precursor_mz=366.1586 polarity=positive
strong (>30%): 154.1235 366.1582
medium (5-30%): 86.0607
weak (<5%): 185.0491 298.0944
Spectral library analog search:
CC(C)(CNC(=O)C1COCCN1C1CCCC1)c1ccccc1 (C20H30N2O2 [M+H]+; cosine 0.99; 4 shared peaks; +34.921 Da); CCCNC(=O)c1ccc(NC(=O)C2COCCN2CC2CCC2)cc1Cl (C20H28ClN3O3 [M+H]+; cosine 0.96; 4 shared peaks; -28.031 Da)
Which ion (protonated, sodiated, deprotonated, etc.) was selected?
[M+H]+
Neutral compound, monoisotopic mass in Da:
365.1506
Formula:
C18H24ClN3O3
Structural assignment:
CNC(=O)c1cc(NC(=O)C2COCCN2CC2CCC2)ccc1Cl
Proposed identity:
N-[4-chloro-3-(methylcarbamoyl)phenyl]-4-(cyclobutylmethyl)morpholine-3-carboxamide
Instrument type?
Bruker timsTOF Pro 2
Which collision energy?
stepped 20/40/60 eV
CCS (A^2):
186.6
